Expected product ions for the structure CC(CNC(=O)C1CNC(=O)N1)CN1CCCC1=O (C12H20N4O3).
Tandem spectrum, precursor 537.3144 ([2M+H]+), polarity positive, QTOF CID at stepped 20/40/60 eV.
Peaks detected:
Intense, above 30% of base peak	240.135 269.162
Moderate, 5-30%	140.108 155.082 252.136
Faint, below 5%	98.060
CCS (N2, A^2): 220.3
